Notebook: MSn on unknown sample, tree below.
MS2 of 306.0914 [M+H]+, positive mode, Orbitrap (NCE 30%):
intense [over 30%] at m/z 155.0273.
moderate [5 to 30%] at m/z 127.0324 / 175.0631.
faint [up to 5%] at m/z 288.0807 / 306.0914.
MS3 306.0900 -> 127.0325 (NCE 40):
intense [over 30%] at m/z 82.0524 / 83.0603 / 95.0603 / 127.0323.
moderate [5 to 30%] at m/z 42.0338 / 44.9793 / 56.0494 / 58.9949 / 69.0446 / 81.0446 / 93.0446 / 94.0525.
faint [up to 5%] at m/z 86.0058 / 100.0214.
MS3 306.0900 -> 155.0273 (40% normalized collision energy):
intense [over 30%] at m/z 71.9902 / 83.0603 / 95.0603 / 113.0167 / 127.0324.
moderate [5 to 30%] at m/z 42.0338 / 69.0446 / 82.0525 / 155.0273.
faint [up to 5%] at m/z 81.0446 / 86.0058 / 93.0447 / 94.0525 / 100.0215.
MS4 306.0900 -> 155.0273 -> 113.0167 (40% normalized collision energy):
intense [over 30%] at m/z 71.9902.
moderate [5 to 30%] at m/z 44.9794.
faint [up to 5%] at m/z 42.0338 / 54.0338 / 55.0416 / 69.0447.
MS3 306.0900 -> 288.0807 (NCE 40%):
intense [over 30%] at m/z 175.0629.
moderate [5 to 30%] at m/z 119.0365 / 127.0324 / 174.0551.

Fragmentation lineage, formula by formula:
C14H16N3O3S+ -(C9H9NO3)-> C5H7N2S+
C14H16N3O3S+ -(C8H9NO2)-> C6H7N2OS+ -(C2H2O)-> C4H5N2S+
C14H16N3O3S+ -(H2O)-> C14H14N3O2S+
formula	C14H15N3O3S
smiles	Cn1ccnc1SCC(=O)Nc1ccc2c(c1)OCCO2
